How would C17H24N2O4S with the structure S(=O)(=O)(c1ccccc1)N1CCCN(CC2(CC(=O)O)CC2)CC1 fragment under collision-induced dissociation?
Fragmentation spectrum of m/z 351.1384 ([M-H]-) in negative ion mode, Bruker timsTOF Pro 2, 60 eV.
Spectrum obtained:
#M/Z	intensity	ion
141.0020	100	C6H5O2S-
156.0126	47	C6H6NO2S-
92.0507	38	C6H6N-
63.9635	17	O2S-
77.0401	11	C6H5-
93.0351	6	C6H5O-
196.0446	3	C9H10NO2S-
291.1132	2
